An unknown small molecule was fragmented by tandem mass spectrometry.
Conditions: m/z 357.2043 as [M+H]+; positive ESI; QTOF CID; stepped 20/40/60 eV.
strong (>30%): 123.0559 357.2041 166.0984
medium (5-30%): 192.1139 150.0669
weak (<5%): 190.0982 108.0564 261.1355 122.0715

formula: C18H24N6O2
smiles: Cc1nn(C)cc1C(=O)N1CCOC(c2ccnc(N3CCCC3)n2)C1
